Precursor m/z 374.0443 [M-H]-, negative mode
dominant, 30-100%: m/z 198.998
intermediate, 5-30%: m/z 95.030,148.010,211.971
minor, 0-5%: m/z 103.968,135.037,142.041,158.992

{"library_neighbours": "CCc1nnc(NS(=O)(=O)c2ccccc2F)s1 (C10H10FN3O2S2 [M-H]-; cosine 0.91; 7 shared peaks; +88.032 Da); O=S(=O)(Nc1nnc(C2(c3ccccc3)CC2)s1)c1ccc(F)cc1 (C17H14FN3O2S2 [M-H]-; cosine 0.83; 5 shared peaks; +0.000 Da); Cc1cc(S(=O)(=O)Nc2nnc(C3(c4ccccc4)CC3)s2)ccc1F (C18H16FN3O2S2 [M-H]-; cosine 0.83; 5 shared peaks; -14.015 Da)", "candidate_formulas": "C10H11F5N5O3P (-1.0 ppm), C17H14FN3O2S2 (+1.1 ppm), C10H17ClF2N5O2PS (+5.0 ppm), C11H20Cl2F4NO2P (-7.8 ppm), C12H13N3O11 (-9.2 ppm); 162 CHNOPSFCl formulas within 10 ppm", "formula": "C17H14FN3O2S2", "precursor_ion": "C17H13FN3O2S2-", "fragments": "158.992 C6H4FO2S-; 95.030 C6H4F-", "smiles": "O=S(=O)(Nc1nnc(C2(c3ccccc3)CC2)s1)c1ccccc1F", "instrument": "Bruker timsTOF Pro 2", "collision_energy": "40 eV", "ccs": "186.4"}
